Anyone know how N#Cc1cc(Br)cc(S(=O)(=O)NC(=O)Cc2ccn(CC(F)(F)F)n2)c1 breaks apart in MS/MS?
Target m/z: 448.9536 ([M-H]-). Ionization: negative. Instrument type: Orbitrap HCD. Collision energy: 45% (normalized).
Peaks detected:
strong (30-100%): [195.940]
medium (5-30%): [78.918 [Br-],258.918 [C7H4BrN2O2S-],194.956]
weak (0-5%): [179.945 [C7H3BrN-],41.998 [CNO-],243.907 [C7H3BrNO2S-],205.979]
